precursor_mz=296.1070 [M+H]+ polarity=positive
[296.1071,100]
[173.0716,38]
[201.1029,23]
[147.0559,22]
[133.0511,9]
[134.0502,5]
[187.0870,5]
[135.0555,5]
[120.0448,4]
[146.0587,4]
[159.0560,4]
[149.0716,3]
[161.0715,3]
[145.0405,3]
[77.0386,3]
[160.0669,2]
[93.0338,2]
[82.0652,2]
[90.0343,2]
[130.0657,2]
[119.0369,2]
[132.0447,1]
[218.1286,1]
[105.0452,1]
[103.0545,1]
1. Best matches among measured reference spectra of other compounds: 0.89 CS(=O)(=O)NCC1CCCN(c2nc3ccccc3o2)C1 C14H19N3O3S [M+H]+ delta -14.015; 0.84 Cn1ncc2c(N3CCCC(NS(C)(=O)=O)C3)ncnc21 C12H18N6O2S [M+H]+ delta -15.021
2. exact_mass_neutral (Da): 295.0991
3. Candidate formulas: C7H16F3N3O6 (+2.0 ppm), C13H17N3O3S (+2.2 ppm), C6H17F3N5O3P (-8.1 ppm); 34 CHNOPSFCl formulas within 10 ppm
4. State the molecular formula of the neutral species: C13H17N3O3S
5. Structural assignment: CS(=O)(=O)NC1CCCN(c2nc3ccccc3o2)C1
6. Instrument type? Bruker timsTOF Pro 2
7. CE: stepped 20/40/60 eV
8. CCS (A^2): 161.0
